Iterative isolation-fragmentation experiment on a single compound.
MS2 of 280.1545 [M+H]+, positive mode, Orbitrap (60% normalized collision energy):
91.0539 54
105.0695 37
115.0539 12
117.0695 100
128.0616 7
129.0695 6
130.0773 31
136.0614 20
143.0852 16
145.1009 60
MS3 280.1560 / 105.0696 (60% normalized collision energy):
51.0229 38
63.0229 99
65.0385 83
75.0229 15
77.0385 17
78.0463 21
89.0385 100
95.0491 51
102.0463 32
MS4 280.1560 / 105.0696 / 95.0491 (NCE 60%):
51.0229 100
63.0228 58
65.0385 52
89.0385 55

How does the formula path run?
C16H18N5+, minus C8H9N5 gives C8H9+
Elemental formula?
C16H17N5
2D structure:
c1ccc2c(c1)CCCC2CNc1ncnc2[nH]ncc12
